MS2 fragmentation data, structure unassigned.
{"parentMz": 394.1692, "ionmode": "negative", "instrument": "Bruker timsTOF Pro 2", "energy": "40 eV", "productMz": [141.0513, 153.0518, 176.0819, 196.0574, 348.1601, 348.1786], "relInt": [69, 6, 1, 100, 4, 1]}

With [M+HCOO]- as the ion type, we get M = 394.1692 - 44.9982 = 349.1710.
Only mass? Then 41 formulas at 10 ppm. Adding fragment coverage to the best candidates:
C17H21F2N5O -1.2 ppm, 100%
C14H22F3N5O2 -4.5 ppm, 100%
C15H23N7OS +7.2 ppm, 100%
Fragments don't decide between C17H21F2N5O and C14H22F3N5O2 here. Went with C17H21F2N5O (-1.2 ppm, RDBE 9).
What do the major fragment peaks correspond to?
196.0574 C10H8F2NO-, loss of C8H14N4O2
153.0518 C9H7F2-, loss of C9H15N5O3
141.0513 C8H7F2-, loss of C10H15N5O3
Putative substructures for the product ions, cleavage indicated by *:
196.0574 *C(=O)NCC(C)c1ccc(F)c(F)c1
153.0518 *CC(C)c1ccc(F)c(F)c1
141.0513 *C(C)c1ccc(F)c(F)c1
Conclusion: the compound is CC(CNC(=O)N1CCCC1c1nncn1C)c1ccc(F)c(F)c1, formula C17H21F2N5O.
